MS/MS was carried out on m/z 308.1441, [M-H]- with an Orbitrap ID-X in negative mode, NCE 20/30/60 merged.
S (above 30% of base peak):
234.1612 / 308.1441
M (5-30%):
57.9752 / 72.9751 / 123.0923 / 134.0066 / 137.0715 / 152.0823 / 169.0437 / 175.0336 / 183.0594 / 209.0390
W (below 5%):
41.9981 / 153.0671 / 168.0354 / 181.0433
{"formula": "C15H23N3O2S", "smiles": "CCc1c(C)[nH]c(SCC(=O)NC2CCCCC2)nc1=O"}
